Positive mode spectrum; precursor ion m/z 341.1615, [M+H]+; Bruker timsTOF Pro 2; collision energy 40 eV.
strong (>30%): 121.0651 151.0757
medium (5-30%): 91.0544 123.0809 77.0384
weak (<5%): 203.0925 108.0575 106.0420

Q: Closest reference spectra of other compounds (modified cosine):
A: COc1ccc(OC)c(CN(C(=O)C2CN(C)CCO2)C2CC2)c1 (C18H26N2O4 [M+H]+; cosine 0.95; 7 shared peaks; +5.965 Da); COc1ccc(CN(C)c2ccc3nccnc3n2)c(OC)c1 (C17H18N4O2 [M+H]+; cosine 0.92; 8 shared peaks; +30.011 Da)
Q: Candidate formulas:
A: C11H20N10OS (0.0 ppm), C18H20N4O3 (+2.0 ppm), C10H21F5N4O3 (+2.5 ppm), C16H30Cl2O3 (-8.8 ppm); 50 CHNOPSFCl formulas within 10 ppm
Q: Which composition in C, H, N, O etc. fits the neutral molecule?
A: C18H20N4O3
Q: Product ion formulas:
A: 151.0757 C9H11O2+, 123.0809 C8H11O+, 121.0651 C8H9O+, 91.0544 C7H7+, 77.0384 C6H5+
Q: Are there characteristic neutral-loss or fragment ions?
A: 91.0544 = benzyl/tropylium, 77.0384 = phenyl
Q: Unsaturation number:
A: 11
Q: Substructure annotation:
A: methoxy; benzene ring; pyridine
Q: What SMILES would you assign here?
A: n1c(C)noc1-c1ccnc(N(C)Cc2cc(OC)ccc2OC)c1
